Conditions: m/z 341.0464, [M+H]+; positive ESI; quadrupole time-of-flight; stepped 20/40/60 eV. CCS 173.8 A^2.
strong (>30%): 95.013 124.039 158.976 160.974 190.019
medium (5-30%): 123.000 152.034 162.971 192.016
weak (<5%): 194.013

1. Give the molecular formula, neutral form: C15H14Cl2N2O3
2. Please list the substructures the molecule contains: amide; benzene ring; furan; aryl chloride
3. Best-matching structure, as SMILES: CN(Cc1ccc(Cl)cc1Cl)C(=O)CNC(=O)c1ccco1
4. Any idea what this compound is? N-[(2,4-dichlorophenyl)methyl]-2-[(furan-2-yl)formamido]-N-methylacetamide
